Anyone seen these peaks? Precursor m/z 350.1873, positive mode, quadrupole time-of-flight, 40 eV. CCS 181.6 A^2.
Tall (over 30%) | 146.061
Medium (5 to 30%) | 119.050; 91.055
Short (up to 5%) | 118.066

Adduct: [M+H]+
Formula: C21H23N3O2
Smiles: C1CC(NCc2ccc(OC)c(C#N)c2)CN1C(=O)Cc1ccccc1
